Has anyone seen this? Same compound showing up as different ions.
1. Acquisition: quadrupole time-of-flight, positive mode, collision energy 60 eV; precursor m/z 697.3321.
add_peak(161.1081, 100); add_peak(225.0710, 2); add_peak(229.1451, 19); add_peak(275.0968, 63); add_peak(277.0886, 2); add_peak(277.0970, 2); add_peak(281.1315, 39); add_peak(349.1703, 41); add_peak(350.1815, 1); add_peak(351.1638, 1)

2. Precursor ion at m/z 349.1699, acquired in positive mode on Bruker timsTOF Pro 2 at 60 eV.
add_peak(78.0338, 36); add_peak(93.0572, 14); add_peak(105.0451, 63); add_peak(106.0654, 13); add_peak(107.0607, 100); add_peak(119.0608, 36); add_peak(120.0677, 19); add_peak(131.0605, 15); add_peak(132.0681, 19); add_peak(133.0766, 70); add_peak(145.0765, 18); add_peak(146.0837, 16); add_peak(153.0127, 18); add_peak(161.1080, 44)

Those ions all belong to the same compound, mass 348.1624 from 697.3321 as [2M+H]+, 348.1626 from 349.1699 as [M+H]+.
- Formula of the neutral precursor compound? C17H24N4O2S
- Note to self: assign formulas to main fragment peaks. from the [2M+H]+ precursor, 281.1315 C14H21N2O2S+, 275.0968 C13H15N4OS+, 229.1451 C13H17N4+, 161.1081 C10H13N2+
- SMILES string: CC(C)(C)S(=O)(=O)c1ccc(N2CCC(n3ccnc3)CC2)cn1
- Name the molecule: 5-[4-(1H-imidazol-1-yl)piperidin-1-yl]-2-(2-methylpropane-2-sulfonyl)pyridine
